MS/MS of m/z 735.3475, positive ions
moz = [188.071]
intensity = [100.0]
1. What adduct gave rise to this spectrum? [2M+H]+
2. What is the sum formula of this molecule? C21H22FN3O2
3. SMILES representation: O=C(c1ccc(N2CCCC2=O)cc1)N1CCN(c2ccccc2F)CC1
4. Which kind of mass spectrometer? Bruker timsTOF Pro 2
5. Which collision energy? 60 eV
6. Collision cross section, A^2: 278.2
